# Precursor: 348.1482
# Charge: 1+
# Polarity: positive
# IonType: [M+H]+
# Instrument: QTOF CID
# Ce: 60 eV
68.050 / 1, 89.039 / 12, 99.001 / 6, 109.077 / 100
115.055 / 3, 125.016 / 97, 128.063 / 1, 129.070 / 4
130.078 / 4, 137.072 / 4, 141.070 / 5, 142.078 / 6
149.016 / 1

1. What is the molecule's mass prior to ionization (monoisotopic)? 347.1401
2. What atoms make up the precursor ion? C18H23ClN3O2+
3. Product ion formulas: 142.078 C11H10+; 141.070 C11H9+; 125.016 C7H6Cl+; 109.077 C6H9N2+; 89.039 C7H5+
4. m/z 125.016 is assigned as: C7H6Cl+
5. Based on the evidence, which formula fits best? C18H22ClN3O2
6. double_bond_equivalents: 9
7. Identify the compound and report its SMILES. Cc1n[nH]c(C)c1CC(=O)NC1(Cc2ccc(Cl)cc2)CCOC1
